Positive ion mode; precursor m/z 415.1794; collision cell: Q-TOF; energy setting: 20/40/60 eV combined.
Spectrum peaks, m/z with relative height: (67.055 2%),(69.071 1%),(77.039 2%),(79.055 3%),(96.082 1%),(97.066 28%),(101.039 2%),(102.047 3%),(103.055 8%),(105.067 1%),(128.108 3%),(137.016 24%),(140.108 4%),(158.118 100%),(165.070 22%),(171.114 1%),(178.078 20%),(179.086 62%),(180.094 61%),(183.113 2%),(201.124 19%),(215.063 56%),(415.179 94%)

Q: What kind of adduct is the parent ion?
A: [M+H]+
Q: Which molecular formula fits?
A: C23H27ClN2O3
Q: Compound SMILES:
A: O=C(NC(Cc1ccccc1Cl)c1ccccc1)N1CCOC2(CCOCC2)C1
